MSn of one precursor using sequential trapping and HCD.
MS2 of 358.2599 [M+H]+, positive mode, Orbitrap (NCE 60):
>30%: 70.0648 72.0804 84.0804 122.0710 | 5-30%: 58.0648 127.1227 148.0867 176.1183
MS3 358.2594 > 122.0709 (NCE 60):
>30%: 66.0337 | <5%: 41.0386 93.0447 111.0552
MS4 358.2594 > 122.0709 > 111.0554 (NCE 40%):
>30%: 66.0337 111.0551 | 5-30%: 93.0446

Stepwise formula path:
C20H32N5O+ -(C14H24N2O)-> C6H8N3+
Q: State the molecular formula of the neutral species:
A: C20H31N5O
Q: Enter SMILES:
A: C1CN(CC#CCOC2CCN(c3cncc(C)n3)CC2)CCN1CC
Q: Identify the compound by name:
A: 2-(4-{[4-(4-ethylpiperazin-1-yl)but-2-yn-1-yl]oxy}piperidin-1-yl)-6-methylpyrazine
